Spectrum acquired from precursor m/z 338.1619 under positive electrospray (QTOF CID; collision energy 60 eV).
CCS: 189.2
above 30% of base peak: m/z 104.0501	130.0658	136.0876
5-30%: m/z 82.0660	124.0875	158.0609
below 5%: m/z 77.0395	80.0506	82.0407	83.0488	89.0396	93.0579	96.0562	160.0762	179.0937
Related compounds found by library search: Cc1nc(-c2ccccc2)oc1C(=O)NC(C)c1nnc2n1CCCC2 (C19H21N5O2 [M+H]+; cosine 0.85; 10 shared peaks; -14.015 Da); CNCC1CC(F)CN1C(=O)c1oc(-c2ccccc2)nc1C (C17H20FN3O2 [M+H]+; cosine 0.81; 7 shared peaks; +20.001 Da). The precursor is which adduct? [M+H]+. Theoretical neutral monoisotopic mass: 337.1539. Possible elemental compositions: C12H24ClF4N3O (+0.7 ppm), C18H19N5O2 (+2.2 ppm), C14H25ClFN3O3 (-6.6 ppm); 37 CHNOPSFCl formulas within 10 ppm. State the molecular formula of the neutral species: C18H19N5O2. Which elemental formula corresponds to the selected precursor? C18H20N5O2+. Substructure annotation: amide; benzene ring. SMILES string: c1(CNC(=O)c2oc(-c3ccccc3)nc2C)nnc2n1CCCC2.
